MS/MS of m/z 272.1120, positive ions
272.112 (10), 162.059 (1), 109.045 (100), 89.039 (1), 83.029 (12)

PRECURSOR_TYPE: [M+H]+
Formulas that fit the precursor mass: C13H18FNO2S (+1.8 ppm), C8H19ClFN5S (+5.0 ppm), C10H16F3NO4 (+5.8 ppm); 18 CHNOPSFCl formulas within 10 ppm
Q: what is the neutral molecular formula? C13H18FNO2S
Substructure-indicative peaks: 109.045 = fluorobenzyl
Rings/DBs: 5
Structure, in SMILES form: CCN(Cc1ccccc1F)C1CCS(=O)(=O)C1
Which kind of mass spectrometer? Bruker timsTOF Pro 2
Collision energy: 20/40/60 eV combined
CCS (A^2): 155.4
